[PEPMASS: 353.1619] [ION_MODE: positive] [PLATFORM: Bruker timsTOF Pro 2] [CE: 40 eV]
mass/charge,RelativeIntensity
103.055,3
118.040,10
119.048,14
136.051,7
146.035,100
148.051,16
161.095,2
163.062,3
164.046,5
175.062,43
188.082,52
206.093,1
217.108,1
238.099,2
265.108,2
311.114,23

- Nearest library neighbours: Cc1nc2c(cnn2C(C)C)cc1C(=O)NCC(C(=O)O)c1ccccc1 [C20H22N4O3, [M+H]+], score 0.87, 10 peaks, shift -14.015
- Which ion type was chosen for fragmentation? [M+H]+
- Formula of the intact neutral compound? C19H20N4O3
- Structure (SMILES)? CC(C)n1ncc2cc(C(=O)NCC(C(=O)O)c3ccccc3)cnc21
